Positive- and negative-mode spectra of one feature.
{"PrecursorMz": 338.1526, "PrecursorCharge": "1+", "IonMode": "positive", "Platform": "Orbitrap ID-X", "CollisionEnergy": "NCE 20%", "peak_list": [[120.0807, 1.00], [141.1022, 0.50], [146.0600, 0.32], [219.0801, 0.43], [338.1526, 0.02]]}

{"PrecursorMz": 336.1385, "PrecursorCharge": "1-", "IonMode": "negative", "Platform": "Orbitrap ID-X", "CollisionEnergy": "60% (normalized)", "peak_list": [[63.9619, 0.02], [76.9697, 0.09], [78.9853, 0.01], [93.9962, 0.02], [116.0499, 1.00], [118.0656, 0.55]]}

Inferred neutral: 337.1453 from 338.1526 as [M+H]+, 337.1458 from 336.1385 as [M-H]-
Formula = C16H23N3O3S
Fragments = from the [M+H]+ precursor, 219.0801 C8H15N2O3S+; 146.0600 C9H8NO+; 141.1022 C7H13N2O+; 120.0807 C8H10N+
Smiles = CS(=O)(=O)NCC1CCCCN1C(=O)N1CCc2ccccc21
